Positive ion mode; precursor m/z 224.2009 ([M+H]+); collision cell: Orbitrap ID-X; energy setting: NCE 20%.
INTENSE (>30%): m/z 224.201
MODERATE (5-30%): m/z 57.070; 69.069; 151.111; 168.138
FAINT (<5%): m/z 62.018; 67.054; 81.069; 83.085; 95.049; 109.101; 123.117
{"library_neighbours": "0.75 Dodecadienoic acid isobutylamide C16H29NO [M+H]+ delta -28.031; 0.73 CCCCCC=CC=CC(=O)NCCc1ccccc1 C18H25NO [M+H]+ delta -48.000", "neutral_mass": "223.1936", "formula": "C14H25NO", "fragments": "168.138 C10H18NO+; 69.069 C5H9+; 57.070 C4H9+", "neutral_losses": "C4H8 (butene) to 168.138", "diagnostic_ions": "57.070 = butyl cation", "class": "Lipids and lipid-like molecules > Fatty Acyls", "np_class": "Fatty acids; Fatty amides", "groups": "amide", "smiles": "CCCCCC=CC=CC(=O)NCC(C)C", "name": "Pellitorine"}
